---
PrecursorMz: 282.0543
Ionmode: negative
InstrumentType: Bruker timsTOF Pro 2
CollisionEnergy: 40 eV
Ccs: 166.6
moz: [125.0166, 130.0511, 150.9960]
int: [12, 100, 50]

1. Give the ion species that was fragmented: [M-H]-
2. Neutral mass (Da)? 283.0611
3. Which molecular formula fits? C13H14ClNO4
4. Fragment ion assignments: 150.9960 C8H4ClO-; 130.0511 C5H8NO3-; 125.0166 C7H6Cl-
5. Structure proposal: O=C(O)C1COCCN1C(=O)Cc1cccc(Cl)c1
